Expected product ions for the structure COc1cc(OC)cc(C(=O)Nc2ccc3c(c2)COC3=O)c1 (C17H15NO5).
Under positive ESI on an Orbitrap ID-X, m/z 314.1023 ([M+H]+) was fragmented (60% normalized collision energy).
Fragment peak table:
strong (>30%): 165.0544 [C9H9O3+] 155.0699 122.0359 [C7H6O2+]
medium (5-30%): 151.0389 [C8H7O3+] 125.0596 [C7H9O2+] 124.0517 [C7H8O2+] 109.0643 [C7H9O+] 95.0489 [C6H7O+]
